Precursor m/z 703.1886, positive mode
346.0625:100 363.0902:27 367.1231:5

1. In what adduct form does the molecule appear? [2M+Na]+
2. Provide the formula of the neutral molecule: C17H16N4O2S
3. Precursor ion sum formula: C34H32N8NaO4S2+
4. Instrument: Bruker timsTOF Pro 2
5. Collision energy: 60 eV
6. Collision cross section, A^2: 260.2
